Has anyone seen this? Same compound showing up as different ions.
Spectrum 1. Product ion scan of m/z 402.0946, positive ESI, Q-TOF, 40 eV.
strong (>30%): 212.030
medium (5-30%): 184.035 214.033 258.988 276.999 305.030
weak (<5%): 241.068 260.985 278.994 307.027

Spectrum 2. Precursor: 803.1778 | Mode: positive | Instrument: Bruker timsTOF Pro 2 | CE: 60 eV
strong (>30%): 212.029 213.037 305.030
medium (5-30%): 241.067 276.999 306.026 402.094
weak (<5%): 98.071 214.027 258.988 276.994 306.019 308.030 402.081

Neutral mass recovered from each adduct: 401.0873 from 402.0946 as [M+H]+, 401.0853 from 803.1778 as [2M+H]+.
- Neutral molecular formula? C19H19N3O3S2
- Can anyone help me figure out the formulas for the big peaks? from the [2M+H]+ precursor, 276.999 C13H9O3S2+, 258.988 C13H7O2S2+, 213.037 C13H9OS+, 212.029 C11H6N3S+, 98.071 C4H8N3+
- Compound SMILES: C(=O)(Nc1cnn(C)c1)c1ccccc1Sc1ccc(S(=O)(=O)CC)cc1
